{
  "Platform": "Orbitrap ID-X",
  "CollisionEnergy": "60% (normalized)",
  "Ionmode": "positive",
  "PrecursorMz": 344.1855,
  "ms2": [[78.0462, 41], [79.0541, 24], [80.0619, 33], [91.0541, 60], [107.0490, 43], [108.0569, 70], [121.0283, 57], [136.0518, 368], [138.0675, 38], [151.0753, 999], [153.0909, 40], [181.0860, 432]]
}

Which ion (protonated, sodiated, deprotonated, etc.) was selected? [M+H]+. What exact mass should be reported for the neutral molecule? 343.1784. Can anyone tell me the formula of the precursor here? C20H26NO4+. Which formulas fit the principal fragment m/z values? 181.0860 C10H13O3+; 151.0753 C9H11O2+; 136.0518 C8H8O2+; 108.0569 C7H8O+; 91.0541 C7H7+. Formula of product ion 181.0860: C10H13O3+. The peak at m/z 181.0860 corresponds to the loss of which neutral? C10H13NO. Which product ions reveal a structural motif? 107.0490 = hydroxybenzyl; 91.0541 = benzyl/tropylium. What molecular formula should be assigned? C20H25NO4. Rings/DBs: 9. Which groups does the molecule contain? methoxy; secondary amine; benzene ring. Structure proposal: COc1cc(OC)c(OC)cc1CNCC1OCCc2ccccc21.
